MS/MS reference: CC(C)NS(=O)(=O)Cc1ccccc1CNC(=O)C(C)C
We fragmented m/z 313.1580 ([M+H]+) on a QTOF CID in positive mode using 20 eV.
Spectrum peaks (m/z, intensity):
313.1591 5 | 243.1162 3 | 190.1232 68 | 184.0432 6 | 120.0811 100 | 118.0657 3
Collision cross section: 172.1
